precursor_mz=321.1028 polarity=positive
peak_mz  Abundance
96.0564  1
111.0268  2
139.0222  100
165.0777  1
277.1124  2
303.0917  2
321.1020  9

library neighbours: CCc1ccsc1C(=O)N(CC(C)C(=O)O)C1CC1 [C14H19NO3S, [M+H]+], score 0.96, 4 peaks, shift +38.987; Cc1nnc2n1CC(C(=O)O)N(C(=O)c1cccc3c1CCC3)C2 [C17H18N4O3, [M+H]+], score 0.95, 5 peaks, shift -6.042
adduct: [M+H]+
formula: C14H16N4O3S
fragments: 139.0222 C7H7OS+
groups: carboxylic acid, amide, thiophene
smiles: Cc1cc(C(=O)N2Cc3nnc(C)n3CC2C(=O)O)sc1C
instrument: Bruker timsTOF Pro 2
collision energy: 20/40/60 eV combined
